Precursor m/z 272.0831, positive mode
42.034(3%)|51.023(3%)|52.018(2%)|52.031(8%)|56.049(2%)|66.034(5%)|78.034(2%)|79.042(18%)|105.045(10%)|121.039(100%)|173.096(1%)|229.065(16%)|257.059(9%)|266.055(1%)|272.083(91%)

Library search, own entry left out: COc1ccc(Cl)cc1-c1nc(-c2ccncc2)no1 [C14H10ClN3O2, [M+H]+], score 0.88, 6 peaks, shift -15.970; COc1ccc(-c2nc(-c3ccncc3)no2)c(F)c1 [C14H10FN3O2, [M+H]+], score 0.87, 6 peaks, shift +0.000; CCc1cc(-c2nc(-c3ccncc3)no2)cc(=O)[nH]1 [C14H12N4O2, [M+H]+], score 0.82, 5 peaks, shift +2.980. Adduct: [M+H]+. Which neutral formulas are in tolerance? C8H18ClN3O3S (+0.3 ppm), C14H10FN3O2 (+0.4 ppm), C15H14NO2P (-1.4 ppm), C8H16Cl2FN5 (-3.2 ppm), C17H9N3O (+4.7 ppm); 13 CHNOPSFCl formulas within 5 ppm. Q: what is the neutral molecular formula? C14H10FN3O2. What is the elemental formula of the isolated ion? C14H11FN3O2+. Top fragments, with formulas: 257.059 C13H8FN3O2+; 79.042 C5H5N+. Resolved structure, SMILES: COc1cccc(-c2nc(-c3ccncc3)no2)c1F. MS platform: Orbitrap ID-X, MSn scans merged into one pseudo-MS2. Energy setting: stepped or merged NCE 20/40/45/60.
